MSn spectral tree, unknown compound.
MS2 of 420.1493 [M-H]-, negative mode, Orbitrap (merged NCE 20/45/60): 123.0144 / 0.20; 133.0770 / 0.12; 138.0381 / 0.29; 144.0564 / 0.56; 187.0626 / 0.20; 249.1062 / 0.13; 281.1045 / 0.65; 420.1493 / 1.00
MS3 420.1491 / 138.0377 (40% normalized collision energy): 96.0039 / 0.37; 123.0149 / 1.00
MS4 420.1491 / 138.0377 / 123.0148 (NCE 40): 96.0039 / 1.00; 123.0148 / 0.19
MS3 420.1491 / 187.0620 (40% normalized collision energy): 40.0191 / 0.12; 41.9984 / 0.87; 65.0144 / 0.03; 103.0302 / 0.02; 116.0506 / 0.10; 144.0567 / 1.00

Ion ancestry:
C22H22N5O2S-, minus C15H14N4O2 gives C7H8NS-, minus CH3 gives C6H5NS-
C22H22N5O2S-, minus C13H15NOS gives C9H7N4O-
FORMULA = C22H23N5O2S
SMILES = CSc1cccc(NC(=O)C2CCN(C(=O)c3cc(-c4ccncc4)n[nH]3)CC2)c1
NAME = N-[3-(METHYLSULFANYL)PHENYL]-1-[5-(PYRIDIN-4-YL)-1H-PYRAZOLE-3-CARBONYL]PIPERIDINE-4-CARBOXAMIDE
